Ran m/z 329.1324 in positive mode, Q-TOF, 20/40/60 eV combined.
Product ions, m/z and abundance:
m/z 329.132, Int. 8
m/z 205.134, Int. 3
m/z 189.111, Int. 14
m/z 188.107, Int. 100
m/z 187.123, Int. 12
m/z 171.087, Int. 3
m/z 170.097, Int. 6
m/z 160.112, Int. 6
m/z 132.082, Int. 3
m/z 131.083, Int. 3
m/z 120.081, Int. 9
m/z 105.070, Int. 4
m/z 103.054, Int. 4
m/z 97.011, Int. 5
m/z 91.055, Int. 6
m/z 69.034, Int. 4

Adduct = [M+H]+
Formula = C18H20N2O2S
Smiles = O=C(Cc1cccs1)NC(CN1CCCC1=O)c1ccccc1
Name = N-[2-(2-oxopyrrolidin-1-yl)-1-phenylethyl]-2-(thiophen-2-yl)acetamide
